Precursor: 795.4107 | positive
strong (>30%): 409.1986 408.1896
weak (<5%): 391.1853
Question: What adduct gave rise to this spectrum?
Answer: [2M+Na]+
Question: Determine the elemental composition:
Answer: C21H27FN4O2
Question: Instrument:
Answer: Bruker timsTOF Pro 2
Question: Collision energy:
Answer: stepped 20/40/60 eV
Question: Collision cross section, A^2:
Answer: 290.2
